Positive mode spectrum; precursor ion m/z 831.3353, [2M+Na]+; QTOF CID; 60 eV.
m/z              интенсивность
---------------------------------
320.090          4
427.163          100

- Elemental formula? C24H24N2O4
- Annotate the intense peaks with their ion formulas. 427.163 C24H24N2NaO4+, 320.090 C17H15NNaO4+
- Substructures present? amide, methoxy, benzene ring
- What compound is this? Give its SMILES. COc1ccc(C)cc1NC(=O)COc1ccccc1C(=O)NCc1ccccc1
